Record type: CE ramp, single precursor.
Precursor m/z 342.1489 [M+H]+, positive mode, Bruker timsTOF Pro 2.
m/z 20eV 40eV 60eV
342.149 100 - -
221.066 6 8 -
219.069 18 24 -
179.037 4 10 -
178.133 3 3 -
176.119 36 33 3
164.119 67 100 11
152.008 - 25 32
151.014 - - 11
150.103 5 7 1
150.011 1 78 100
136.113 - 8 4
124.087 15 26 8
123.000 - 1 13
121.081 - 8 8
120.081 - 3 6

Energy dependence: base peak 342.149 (C18H21ClN5+) at low CE -> 150.011 (C8H5ClN+) at high CE.
Top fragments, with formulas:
219.069 C12H12ClN2+, 176.119 C10H14N3+, 164.119 C9H14N3+, 150.011 C8H5ClN+, 124.087 C6H10N3+, 123.000 C7H4Cl+
Which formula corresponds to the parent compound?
C18H20ClN5
Q: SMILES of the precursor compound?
CN(C)c1ccc(C2CCCN2Cc2ccc(C#N)cc2Cl)nn1
